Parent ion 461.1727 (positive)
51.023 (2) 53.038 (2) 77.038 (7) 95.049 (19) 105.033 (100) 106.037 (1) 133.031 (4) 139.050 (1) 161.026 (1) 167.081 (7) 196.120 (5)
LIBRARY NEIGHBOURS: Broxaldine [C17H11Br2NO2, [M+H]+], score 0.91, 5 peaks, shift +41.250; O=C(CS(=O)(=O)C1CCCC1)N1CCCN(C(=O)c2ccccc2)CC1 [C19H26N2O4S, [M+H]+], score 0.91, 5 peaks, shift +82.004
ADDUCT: [M+H]+
FORMULA: C23H28N2O6S
SMILES: CCOc1cc(NC(=O)c2ccccc2)c(OCC)cc1NC(=O)CC1CCS(=O)(=O)C1
INSTRUMENT: Orbitrap ID-X
COLLISION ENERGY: NCE 60%
